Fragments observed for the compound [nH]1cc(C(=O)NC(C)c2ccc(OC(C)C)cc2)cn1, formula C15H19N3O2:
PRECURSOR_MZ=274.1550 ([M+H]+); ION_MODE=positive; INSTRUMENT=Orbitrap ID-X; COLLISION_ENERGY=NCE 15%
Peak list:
+++, >30%	163.1118 [C11H15O+], 121.0648 [C8H9O+]
++, 5-30%	95.0240 [C4H3N2O+]
+, <5%	138.0662 [C6H8N3O+]
